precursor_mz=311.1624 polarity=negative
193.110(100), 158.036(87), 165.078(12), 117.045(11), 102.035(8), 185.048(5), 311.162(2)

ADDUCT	[M-H]-
FORMULA	C16H20N6O
PRECURSOR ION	C16H19N6O-
FRAGMENTS	185.048 C9H5N4O-
SMILES	NC1CN(C(=O)Nc2cnn(-c3ccccc3)n2)CC12CCC2
NAME	8-amino-N-(2-phenyl-2H-1,2,3-triazol-4-yl)-6-azaspiro[3.4]octane-6-carboxamide
INSTRUMENT	Bruker timsTOF Pro 2
COLLISION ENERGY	40 eV
CCS	184.4
